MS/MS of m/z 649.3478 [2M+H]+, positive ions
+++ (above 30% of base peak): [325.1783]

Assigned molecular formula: C17H20N6O. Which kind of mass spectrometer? Bruker timsTOF Pro 2. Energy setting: 20 eV. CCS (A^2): 251.3.
